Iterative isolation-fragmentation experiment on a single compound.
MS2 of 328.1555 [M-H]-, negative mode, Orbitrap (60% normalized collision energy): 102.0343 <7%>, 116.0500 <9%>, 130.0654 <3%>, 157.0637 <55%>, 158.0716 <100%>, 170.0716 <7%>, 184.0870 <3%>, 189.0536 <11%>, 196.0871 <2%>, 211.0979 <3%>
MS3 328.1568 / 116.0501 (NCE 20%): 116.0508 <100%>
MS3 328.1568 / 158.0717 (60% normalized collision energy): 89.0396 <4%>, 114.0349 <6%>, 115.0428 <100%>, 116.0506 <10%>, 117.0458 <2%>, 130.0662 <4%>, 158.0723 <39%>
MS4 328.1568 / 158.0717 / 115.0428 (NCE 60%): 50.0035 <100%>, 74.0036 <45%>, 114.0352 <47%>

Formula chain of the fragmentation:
C20H18N5-, minus C12H12N4 gives C8H6N-
C20H18N5-, minus C11H10N2 gives C9H8N3-, minus CH3N2 gives C8H5N-
{"formula": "C20H19N5", "smiles": "N#Cc1ccc(CN2CCCC2c2nc(-c3ccccc3)n[nH]2)cc1"}
